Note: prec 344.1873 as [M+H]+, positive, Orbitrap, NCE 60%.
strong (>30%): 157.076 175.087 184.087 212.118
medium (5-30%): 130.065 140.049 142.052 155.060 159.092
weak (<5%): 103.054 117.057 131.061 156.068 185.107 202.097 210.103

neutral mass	343.1797
fragments	212.118 C13H14N3+; 184.087 C11H10N3+; 157.076 C10H9N2+
formula	C21H21N5
smiles	Cc1nc2ccccc2n1C1CN(c2nc3c(cc2C#N)CCCC3)C1
